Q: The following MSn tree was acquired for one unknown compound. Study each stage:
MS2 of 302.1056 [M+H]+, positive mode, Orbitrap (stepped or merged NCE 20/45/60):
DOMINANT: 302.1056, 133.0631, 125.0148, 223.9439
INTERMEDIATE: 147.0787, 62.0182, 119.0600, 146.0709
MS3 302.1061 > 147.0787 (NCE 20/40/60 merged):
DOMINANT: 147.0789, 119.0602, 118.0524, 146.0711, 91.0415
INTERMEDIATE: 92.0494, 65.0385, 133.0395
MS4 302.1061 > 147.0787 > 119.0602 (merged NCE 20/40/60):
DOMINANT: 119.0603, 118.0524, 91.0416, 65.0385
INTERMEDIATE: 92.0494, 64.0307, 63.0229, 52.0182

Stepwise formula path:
C16H17ClN3O+ -(C8H8ClO)-> C8H9N3+ -(CH2N)-> C7H7N2+
FORMULA: C16H16ClN3O
SMILES: OCCNc1nc2ccccc2n1Cc1cccc(Cl)c1
